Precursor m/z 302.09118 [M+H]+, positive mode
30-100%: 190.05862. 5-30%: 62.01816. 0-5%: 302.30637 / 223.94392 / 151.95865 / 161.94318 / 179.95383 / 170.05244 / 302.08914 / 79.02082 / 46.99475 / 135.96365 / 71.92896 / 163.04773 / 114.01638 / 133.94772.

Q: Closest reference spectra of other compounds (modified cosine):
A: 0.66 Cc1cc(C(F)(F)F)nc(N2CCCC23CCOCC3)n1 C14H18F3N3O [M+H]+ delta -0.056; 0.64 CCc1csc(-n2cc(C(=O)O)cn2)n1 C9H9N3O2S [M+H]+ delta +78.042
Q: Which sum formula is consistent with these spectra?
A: C13H11F4N3O
Q: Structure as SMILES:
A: Fc1ccc(OCCNc2nccc(C(F)(F)F)n2)cc1
Q: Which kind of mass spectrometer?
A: Orbitrap ID-X
Q: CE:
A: NCE 30
